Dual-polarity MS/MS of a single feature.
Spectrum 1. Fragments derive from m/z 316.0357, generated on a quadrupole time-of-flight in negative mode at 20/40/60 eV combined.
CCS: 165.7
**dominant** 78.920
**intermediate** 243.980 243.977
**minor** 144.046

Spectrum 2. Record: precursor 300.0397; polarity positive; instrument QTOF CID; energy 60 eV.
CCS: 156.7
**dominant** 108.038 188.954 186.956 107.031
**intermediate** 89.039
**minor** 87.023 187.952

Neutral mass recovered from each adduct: 317.0430 from 316.0357 as [M-H]-, 317.0430 from 300.0397 as [M+H-H2O]+.
FORMULA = C13H17BrFNO2
FRAGMENTS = from the [M-H]- precursor, 243.980 C9H8BrFNO-, 78.920 Br-
SMILES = CC(C)C(O)CC(=O)NCc1cc(F)ccc1Br
NAME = N-[(2-bromo-5-fluorophenyl)methyl]-3-hydroxy-4-methylpentanamide
